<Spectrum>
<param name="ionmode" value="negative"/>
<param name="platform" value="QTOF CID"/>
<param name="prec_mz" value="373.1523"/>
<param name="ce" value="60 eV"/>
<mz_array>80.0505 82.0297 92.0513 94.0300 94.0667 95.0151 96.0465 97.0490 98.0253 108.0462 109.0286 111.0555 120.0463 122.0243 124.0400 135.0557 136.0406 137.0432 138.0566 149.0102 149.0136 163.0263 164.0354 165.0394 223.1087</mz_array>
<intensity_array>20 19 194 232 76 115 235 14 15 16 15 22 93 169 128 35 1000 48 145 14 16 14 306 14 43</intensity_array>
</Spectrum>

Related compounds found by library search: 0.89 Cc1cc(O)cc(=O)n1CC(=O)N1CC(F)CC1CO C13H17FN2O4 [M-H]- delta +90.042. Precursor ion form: [M-H]-. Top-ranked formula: C18H22N4O5. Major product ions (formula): 164.0354 C8H6NO3-, 138.0566 C7H8NO2-, 136.0406 C7H6NO2-, 124.0400 C6H6NO2-, 122.0243 C6H4NO2-, 96.0465 C5H6NO-, 94.0300 C5H4NO-, 92.0513 C6H6N-. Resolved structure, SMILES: C1(c2noc(C3C(C)OCCN3C(=O)Cn3c(C)cc(O)cc3=O)n2)CC1.
